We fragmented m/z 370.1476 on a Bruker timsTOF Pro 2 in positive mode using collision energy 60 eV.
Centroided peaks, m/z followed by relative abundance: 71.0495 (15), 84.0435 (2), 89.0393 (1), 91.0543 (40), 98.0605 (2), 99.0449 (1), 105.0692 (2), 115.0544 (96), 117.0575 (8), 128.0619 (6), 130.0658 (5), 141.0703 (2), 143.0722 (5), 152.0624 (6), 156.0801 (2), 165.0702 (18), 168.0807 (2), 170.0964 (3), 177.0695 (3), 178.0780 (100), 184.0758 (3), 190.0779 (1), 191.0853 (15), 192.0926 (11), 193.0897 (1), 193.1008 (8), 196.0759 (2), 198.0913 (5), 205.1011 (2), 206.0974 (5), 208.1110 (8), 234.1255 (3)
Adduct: [M+H]+. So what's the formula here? C21H23NO3S. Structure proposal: CS(=O)(=O)C1(C(=O)N2Cc3ccccc3C(c3ccccc3)C2)CCC1.
